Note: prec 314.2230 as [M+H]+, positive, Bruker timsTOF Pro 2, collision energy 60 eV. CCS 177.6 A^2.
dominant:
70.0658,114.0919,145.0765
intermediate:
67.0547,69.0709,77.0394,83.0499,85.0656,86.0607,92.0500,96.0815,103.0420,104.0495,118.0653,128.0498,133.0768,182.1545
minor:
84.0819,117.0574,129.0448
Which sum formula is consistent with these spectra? C19H27N3O
Please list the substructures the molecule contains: tertiary amine; benzene ring; imidazole
In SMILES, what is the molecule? Cn1c(CN(CC2CCCO2)C2CCCC2)nc2ccccc21
